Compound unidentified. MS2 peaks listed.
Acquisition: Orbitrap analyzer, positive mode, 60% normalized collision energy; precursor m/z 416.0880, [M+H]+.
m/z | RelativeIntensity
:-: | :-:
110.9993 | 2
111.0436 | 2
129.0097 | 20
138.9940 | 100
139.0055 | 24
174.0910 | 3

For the [M+H]+ case the neutral comes to 416.0880 - 1.0073 = 415.0807 Da.
Formula: C21H18ClNO6, -3.7 ppm, RDBE 13 (one of 119 candidates at 5 ppm).
Assigned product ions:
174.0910 C11H12NO+, loss of C10H7ClO5
138.9940 C7H4ClO+, loss of C14H15NO5
Observed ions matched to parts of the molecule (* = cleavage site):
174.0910 *Cc1c(C)n(*)c2ccc(OC)cc12
138.9940 *C(=O)c1ccc(Cl)cc1
Any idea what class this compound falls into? Organoheterocyclic compounds > Indoles and derivatives > Benzoylindoles
These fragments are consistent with acemetacin, C21H18ClNO6 (COc1ccc2c(c1)c(CC(=O)OCC(=O)O)c(C)n2C(=O)c1ccc(Cl)cc1).
